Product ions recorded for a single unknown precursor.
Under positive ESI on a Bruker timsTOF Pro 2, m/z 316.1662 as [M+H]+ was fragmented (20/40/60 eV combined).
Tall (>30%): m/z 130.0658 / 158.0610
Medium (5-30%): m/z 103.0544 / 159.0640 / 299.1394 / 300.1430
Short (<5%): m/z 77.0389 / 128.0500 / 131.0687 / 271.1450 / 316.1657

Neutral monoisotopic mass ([M+H]+): 316.1662 - 1.0073 = 315.1589 Da
Even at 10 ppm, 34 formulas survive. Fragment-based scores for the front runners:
C9H23ClFN7O2 +1.1 ppm, 62%
C8H23FN7O3P +1.7 ppm, 91%
C17H21N3O3 +2.0 ppm, 98%
C9H25N5O5S +4.1 ppm, 64%
C8H26N7O2PS -5.4 ppm, 72%
C17H21N3O3 (+2.0 ppm, RDBE 9) gives the best fit to the product ions.
Interpreting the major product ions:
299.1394 C17H19N2O3+, loss of ammonia (H3N)
158.0610 C10H8NO+, loss of C7H14N2O2
130.0658 C9H8N+, loss of C8H14N2O3
128.0500 C9H6N+, loss of C8H16N2O3
77.0389 C6H5+, loss of C11H17N3O3; phenyl
Here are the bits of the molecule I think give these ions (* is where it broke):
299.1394 *C(=O)C1(CNC(=O)c2cccc3c2ccn3C)CCOCC1
158.0610 *C(=O)c1cccc2c1ccn2C
130.0658 *c1cccc2c1ccn2C
128.0500 *c1cccc2c1ccn2C
Spectrum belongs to N-[(4-carbamoyloxan-4-yl)methyl]-1-methyl-1H-indole-4-carboxamide (C17H21N3O3); structure given as Cn1ccc2c(C(=O)NCC3(C(N)=O)CCOCC3)cccc21.
